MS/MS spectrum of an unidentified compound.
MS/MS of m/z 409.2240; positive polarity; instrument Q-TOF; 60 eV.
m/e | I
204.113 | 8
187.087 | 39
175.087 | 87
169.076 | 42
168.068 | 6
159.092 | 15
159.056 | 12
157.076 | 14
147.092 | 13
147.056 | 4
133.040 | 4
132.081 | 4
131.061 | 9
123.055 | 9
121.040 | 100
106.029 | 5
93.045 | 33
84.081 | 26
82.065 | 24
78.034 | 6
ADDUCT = [M+H]+
NEUTRAL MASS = 408.2161
PRECURSOR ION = C23H29N4O3+
FRAGMENTS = 175.087 C10H11N2O+; 169.076 C11H9N2+; 121.040 C6H5N2O+
FORMULA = C23H28N4O3
SMILES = C(=O)(CCOC)N1CCC(Nc2ncccc2C(=O)N2CCc3ccccc32)CC1
NAME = 1-(4-{[3-(2,3-dihydro-1H-indole-1-carbonyl)pyridin-2-yl]amino}piperidin-1-yl)-3-methoxypropan-1-one
